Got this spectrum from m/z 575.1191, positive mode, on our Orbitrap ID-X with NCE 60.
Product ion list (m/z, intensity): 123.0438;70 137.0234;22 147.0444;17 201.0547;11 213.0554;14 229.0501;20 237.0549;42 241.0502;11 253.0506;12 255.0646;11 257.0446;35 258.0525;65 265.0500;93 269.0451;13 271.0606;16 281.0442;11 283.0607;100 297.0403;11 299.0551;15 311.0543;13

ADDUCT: [M+H]+
FORMULA: C30H22O12
FRAGMENTS: 283.0607 C16H11O5+, 265.0500 C16H9O4+, 258.0525 C14H10O5+, 257.0446 C14H9O5+, 237.0549 C15H9O3+, 229.0501 C13H9O4+, 137.0234 C7H5O3+, 123.0438 C7H7O2+
GROUPS: lactone, phenol, alcohol, benzene ring
SMILES: O=C1Oc2cc(O)c3c(c2C12c1c(O)cc(O)cc1OC2c1ccc(O)c(O)c1)OC(c1ccc(O)c(O)c1)C(O)C3
MAIN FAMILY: Pinaceae
